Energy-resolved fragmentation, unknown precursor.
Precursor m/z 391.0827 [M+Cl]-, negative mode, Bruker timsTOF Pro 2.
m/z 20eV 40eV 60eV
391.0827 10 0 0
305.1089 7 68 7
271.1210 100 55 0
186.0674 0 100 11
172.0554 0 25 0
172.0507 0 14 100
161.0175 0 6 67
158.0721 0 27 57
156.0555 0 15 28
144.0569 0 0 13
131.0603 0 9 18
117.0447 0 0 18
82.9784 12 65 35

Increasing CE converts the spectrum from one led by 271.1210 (C14H15N4O2-) to one led by 172.0507 (C9H6N3O-).
- Assign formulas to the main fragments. 305.1089 C14H17N4O2S-, 271.1210 C14H15N4O2-, 186.0674 C10H8N3O-, 172.0507 C9H6N3O-, 158.0721 C9H8N3-, 144.0569 C8H6N3-, 131.0603 C8H7N2-, 117.0447 C7H5N2-
- Based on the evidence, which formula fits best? C15H18F2N4O2S
- Can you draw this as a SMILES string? CC(C)NC(=O)CNC(=O)Cn1c(SC(F)F)nc2ccccc21
